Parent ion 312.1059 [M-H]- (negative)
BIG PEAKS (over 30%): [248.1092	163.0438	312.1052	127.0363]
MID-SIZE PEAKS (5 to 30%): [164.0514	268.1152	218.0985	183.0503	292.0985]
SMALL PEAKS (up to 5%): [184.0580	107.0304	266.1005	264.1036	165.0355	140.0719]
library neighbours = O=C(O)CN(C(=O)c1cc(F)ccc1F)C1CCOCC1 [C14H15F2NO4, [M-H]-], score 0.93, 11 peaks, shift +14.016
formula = C15H17F2NO4
smiles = C1CC(N(CC(=O)O)C(=O)c2cc(F)c(C)cc2F)CCO1
name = 2-[1-(2,5-difluoro-4-methylphenyl)-N-(oxan-4-yl)formamido]acetic acid
instrument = Bruker timsTOF Pro 2
collision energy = 20 eV
ccs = 173.8
